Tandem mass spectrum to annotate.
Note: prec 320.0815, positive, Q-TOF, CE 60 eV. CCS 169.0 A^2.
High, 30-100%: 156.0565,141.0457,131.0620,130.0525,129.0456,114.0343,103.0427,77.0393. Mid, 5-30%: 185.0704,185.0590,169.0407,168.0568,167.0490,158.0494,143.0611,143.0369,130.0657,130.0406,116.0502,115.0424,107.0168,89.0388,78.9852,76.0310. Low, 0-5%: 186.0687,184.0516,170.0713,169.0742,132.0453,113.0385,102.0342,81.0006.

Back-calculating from [M+H]+, 320.0815 - 1.0073 yields a neutral mass of 319.0742 Da.
Elemental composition C13H13N5O3S (+1.0 ppm, RDBE 10), picked from 67 formulas within 10 ppm.
Formulas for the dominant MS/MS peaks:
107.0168 C3H7O2S+, loss of C10H7N5O
81.0006 CH5O2S+, loss of C12H9N5O
78.9852 CH3O2S+, loss of C12H11N5O
77.0393 C6H5+, loss of C7H9N5O3S; phenyl
76.0310 C6H4+, loss of C7H10N5O3S
Final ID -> CS(=O)(=O)CCn1cnc2c(nnn2-c2ccccc2)c1=O | C13H13N5O3S
